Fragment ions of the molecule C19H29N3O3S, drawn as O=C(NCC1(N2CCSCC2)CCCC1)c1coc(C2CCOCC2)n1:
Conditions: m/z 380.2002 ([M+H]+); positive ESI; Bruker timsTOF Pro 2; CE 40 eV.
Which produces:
over 30%: m/z 180.066 [C9H10NO3+],197.093 [C9H13N2O3+]
5 to 30%: m/z 104.054 [C4H10NS+],198.083 [C9H14N2OS+],81.071 [C6H9+],277.156 [C15H21N2O3+]
up to 5%: m/z 209.093 [C10H13N2O3+],79.055 [C6H7+],76.022 [C2H6NS+],152.071 [C8H10NO2+]
